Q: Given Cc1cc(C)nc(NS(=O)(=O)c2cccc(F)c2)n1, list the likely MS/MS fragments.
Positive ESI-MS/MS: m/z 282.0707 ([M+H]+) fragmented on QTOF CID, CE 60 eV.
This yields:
74.015 9
75.023 13 C6H3+
78.035 2
80.050 8
82.066 3
83.061 8
95.030 35 C6H4F+
95.061 100
96.069 60
106.053 3 C6H6N2+
123.080 10
